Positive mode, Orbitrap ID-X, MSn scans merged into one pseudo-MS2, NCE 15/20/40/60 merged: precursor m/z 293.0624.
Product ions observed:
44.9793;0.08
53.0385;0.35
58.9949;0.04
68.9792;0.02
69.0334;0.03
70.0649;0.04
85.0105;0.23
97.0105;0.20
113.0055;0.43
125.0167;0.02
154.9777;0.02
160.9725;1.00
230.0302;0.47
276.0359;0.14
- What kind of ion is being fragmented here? [M+NH4]+
- Assigned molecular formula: C10H13NO4S2
- Please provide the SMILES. Cc1ccc(S(=O)(=O)N2CCCC2C(=O)O)s1
